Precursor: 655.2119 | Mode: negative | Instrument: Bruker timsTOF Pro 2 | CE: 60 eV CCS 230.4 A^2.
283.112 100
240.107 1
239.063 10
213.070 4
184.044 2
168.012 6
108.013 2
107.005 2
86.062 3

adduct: [2M-H]-
neutral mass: 328.1093
formula: C14H20N2O5S
fragments: 283.112 C13H19N2O3S-, 213.070 C9H13N2O2S-, 168.012 C7H6NO2S-
groups: carboxylic acid; amide; sulfonamide; benzene ring
smiles: CCNS(=O)(=O)c1ccc(CNC(=O)C(C)(C)C(=O)O)cc1
